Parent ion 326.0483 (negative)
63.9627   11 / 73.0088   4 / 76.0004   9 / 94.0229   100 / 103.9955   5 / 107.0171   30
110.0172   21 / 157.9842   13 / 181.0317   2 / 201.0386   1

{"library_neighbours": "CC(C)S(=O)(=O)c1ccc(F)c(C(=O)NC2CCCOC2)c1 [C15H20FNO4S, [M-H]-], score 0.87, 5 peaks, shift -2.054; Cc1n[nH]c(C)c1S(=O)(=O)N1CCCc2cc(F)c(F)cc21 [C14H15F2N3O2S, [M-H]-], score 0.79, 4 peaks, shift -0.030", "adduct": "[M-H]-", "neutral_mass": "327.0552", "formula": "C12H13F4NO3S", "fragments": "157.9842 C6H3FO2S-, 107.0171 C3H7O2S-, 94.0229 C6H3F-, 76.0004 C2F2N-, 63.9627 O2S-", "groups": "amide, sulfone, benzene ring, trifluoromethyl, aryl fluoride", "name": "2-fluoro-5-(propane-2-sulfonyl)-N-(2,2,2-trifluoroethyl)benzamide", "smiles": "CC(C)S(=O)(=O)c1ccc(F)c(C(=O)NCC(F)(F)F)c1", "instrument": "Bruker timsTOF Pro 2", "collision_energy": "60 eV", "ccs": "167.1"}
